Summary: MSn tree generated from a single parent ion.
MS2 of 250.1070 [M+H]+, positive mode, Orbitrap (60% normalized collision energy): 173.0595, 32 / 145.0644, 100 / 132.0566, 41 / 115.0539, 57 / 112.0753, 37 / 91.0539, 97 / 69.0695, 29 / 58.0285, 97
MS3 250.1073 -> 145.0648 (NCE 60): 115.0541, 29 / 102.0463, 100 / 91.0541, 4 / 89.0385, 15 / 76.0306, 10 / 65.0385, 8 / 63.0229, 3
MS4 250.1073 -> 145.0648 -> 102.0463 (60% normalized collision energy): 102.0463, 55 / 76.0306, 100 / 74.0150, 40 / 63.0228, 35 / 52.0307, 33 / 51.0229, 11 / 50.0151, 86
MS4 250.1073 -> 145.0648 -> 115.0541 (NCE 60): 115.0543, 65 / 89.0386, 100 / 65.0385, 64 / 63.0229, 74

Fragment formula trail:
C13H16NO4+ -(C3H7NO3)-> C10H9O+ -(C2H3O)-> C8H6+
C13H16NO4+ -(C3H7NO3)-> C10H9O+ -(CH2O)-> C9H7+
Assigned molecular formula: C13H15NO4. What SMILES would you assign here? C(=O)(O)C1CC(=O)N(C)C1c1cccc(OC)c1. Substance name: 2-(3-methoxyphenyl)-1-methyl-5-oxopyrrolidine-3-carboxylic acid.
